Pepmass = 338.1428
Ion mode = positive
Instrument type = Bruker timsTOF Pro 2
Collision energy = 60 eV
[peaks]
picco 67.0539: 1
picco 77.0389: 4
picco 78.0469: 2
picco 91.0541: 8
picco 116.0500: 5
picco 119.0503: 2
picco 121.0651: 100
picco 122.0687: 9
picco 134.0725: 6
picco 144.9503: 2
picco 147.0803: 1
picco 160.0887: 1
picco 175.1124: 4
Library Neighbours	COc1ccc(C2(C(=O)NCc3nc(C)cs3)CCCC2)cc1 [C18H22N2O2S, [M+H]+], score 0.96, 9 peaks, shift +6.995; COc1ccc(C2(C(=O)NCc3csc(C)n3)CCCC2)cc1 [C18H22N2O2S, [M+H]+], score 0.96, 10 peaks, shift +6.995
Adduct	[M+H]+
Formula	C17H23NO4S
Fragments	134.0725 C9H10O+, 121.0651 C8H9O+, 91.0541 C7H7+
Diagnostic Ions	77.0389 = phenyl
Rdbe	7
Smiles	C1CCCC1(C(=O)NC1CCS(=O)(=O)C1)c1ccc(OC)cc1
